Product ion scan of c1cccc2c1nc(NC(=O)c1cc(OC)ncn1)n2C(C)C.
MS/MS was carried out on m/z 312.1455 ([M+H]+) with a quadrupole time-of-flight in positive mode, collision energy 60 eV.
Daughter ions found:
strong (>30%): 160.0517
medium (5-30%): 132.0567 117.0456 105.0454 70.0296
weak (<5%): 111.0563 92.0502
